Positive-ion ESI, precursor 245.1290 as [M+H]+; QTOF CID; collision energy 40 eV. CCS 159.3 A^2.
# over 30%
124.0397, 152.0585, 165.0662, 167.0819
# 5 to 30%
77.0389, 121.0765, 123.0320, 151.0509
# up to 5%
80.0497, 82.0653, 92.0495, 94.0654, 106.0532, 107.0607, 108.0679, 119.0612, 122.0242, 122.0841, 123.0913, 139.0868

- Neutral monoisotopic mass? 244.1212
- Formula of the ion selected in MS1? C14H17N2O2+
- Fragment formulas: 167.0819 C8H11N2O2+, 165.0662 C8H9N2O2+, 152.0585 C7H8N2O2+, 124.0397 C6H6NO2+, 123.0320 C6H5NO2+
- What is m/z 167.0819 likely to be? C8H11N2O2+
- What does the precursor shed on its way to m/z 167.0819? C6H6
- Neutral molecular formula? C14H16N2O2
- What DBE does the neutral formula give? 8
- Structural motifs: ester, pyridine, alkyne
- Annotated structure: C#CC(OC(=O)c1ccnc(N(C)C)c1)C1CC1
